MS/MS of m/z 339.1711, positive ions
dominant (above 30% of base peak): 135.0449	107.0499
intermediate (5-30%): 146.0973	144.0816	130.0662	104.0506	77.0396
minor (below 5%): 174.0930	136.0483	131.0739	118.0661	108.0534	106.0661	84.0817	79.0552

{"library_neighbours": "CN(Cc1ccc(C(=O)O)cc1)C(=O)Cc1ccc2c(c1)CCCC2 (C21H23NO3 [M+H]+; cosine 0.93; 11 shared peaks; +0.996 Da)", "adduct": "[M+H]+", "formula": "C20H22N2O3", "smiles": "CN(Cc1ccc(C(=O)O)cc1)C1CCCN(c2ccccc2)C1=O", "instrument": "Bruker timsTOF Pro 2", "collision_energy": "60 eV", "ccs": "185.6"}
